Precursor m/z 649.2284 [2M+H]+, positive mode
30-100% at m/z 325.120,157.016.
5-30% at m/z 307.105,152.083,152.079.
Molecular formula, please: C13H17ClN6O2
Main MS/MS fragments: 157.016 C6H6ClN2O+, 152.083 C7H10N3O+
Tentative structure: Cc1c(Cl)c(C(=O)N2CCCCC2c2nc(=O)[nH][nH]2)nn1C
Instrument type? Bruker timsTOF Pro 2
Energy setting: 40 eV
CCS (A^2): 245.1
